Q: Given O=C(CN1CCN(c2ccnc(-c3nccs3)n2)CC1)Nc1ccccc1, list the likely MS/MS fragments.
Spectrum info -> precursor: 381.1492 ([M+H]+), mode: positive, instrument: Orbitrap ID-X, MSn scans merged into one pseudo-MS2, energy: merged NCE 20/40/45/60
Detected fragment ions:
big peaks (30-100%): 381.1484 [C19H21N6OS+]; 231.0699 [C11H11N4S+]; 205.0543 [C9H9N4S+]
mid-size peaks (5-30%): 260.0963 [C12H14N5S+]; 179.0386 [C7H7N4S+]; 178.0434; 162.0120 [C7H4N3S+]; 137.0167; 135.0011; 111.0011; 69.0447 [C3H5N2+]; 58.9949
small peaks (0-5%): 164.0277 [C7H6N3S+]; 121.0759 [C7H9N2+]; 82.0651 [C5H8N+]; 72.0443 [C3H6NO+]; 68.0494 [C4H6N+]; 56.9793; 56.0495 [C3H6N+]; 52.0182 [C3H2N+]
